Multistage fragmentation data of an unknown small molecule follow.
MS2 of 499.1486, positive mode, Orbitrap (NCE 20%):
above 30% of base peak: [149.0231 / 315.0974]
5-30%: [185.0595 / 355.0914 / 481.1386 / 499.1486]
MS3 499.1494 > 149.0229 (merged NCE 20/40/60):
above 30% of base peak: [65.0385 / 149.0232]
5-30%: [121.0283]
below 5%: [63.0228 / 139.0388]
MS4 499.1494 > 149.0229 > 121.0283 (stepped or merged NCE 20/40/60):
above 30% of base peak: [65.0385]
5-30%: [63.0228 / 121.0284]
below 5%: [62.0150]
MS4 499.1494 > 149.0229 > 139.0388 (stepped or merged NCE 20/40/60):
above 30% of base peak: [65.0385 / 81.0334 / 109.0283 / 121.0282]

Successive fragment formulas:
C28H23N2O7+ -(C20H18N2O4)-> C8H5O3+ -(CO)-> C7H5O2+
1. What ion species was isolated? [M+H]+
2. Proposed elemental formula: C28H22N2O7
3. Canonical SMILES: COc1cc(C=NNC(=O)COc2cccc3ccccc23)ccc1OC(=O)c1ccc2c(c1)OCO2
